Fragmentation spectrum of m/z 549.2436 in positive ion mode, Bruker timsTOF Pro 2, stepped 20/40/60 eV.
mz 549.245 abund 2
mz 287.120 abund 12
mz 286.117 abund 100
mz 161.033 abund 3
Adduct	[2M+Na]+
Formula	C13H17N3O3
Fragments	286.117 C13H17N3NaO3+
Groups	carboxylic acid, amide, piperidine
Smiles	Cc1ccc(C(=O)N2CCCC(C)(C(=O)O)C2)nn1
Name	3-methyl-1-(6-methylpyridazine-3-carbonyl)piperidine-3-carboxylic acid
